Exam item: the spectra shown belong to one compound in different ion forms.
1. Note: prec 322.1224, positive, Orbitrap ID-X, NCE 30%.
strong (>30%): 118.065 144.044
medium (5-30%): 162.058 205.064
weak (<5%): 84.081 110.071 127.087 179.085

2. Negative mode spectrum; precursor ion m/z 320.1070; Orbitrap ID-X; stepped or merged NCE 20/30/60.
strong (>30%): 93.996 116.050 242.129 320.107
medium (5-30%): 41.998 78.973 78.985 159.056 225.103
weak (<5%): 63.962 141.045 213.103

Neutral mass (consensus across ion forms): 321.1151 from 322.1224 as [M+H]+, 321.1143 from 320.1070 as [M-H]-
Formula: C15H19N3O3S
Fragments: from the [M+H]+ precursor, 205.064 C7H13N2O3S+; 162.058 C6H12NO2S+; 144.044 C9H6NO+; 118.065 C8H8N+
Smiles: CS(=O)(=O)N1CCCC(NC(=O)c2cc3ccccc3[nH]2)C1
